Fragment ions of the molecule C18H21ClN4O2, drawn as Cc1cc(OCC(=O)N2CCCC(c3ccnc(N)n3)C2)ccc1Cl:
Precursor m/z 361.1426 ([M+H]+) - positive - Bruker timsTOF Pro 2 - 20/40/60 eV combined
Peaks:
|mass/charge|INTENSITY|
|-----|-----|
|120.0811|30|
|122.0720|67|
|125.0162|35|
|133.0640|30|
|135.0926|20|
|136.0879|95|
|145.0766|33|
|146.0728|66|
|147.0796|131|
|148.0874|100|
|160.0872|37|
|162.1031|350|
|177.1141|80|
|219.1253|21|
|361.1436|999|
